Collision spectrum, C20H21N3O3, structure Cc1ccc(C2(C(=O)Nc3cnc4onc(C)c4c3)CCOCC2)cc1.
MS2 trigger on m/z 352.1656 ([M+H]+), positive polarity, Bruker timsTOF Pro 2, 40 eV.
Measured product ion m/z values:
peak_list <- data.frame(moz = c(105.070, 109.040, 117.071, 119.086, 131.086, 142.078, 145.102, 149.059, 150.067, 157.102, 173.097, 176.046),
  relInt = c(73.0, 26.4, 100.0, 64.1, 41.0, 19.1, 98.3, 23.7, 97.3, 30.2, 21.4, 85.0),
  label = c("C8H9+", NA, "C9H9+", "C9H11+", "C10H11+", "C11H10+", "C11H13+", NA, "C7H8N3O+", "C12H13+", "C12H13O+", "C8H6N3O2+"))
